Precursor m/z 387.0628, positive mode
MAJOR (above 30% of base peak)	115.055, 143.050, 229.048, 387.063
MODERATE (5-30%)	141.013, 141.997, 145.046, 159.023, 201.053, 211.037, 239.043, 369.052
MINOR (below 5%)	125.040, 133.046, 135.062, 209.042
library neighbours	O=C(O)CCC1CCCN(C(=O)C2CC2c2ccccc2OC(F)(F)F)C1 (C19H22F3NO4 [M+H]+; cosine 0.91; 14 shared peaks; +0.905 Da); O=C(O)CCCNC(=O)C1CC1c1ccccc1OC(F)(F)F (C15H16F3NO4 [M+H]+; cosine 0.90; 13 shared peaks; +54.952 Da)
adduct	[M+H]+
candidate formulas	C16H13F3N2O4S (+1.8 ppm), C9H13F6N4O4P (-6.1 ppm), C18H12ClFN4O3 (-6.9 ppm); 224 CHNOPSFCl formulas within 10 ppm
formula	C16H13F3N2O4S
precursor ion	C16H14F3N2O4S+
fragments	369.052 C16H12F3N2O3S+; 211.037 C11H6F3O+; 145.046 C7H7F2O+
neutral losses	H2O (water) to 369.052
smiles	FC(F)(F)Oc1ccccc1C1CC1C(=O)NCc1nc(C(=O)O)cs1
instrument	Bruker timsTOF Pro 2
collision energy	20/40/60 eV combined
ccs	177.4
